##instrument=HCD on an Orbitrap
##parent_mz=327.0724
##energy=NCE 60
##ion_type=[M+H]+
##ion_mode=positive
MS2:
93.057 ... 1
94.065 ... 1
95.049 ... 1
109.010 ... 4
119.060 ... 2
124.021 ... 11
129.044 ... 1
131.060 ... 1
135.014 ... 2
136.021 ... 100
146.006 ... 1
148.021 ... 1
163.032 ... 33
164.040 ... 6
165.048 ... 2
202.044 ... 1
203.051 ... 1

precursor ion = C16H15N4S2+
fragments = 164.040 C8H8N2S+, 163.032 C8H7N2S+, 136.021 C7H6NS+, 109.010 C6H5S+
formula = C16H14N4S2
name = 3-[2-(2H-1,4-benzothiazin-3-yl)hydrazino]-2H-1,4-benzothiazine
smiles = c1ccc2c(c1)N=C(NNC1=Nc3ccccc3SC1)CS2
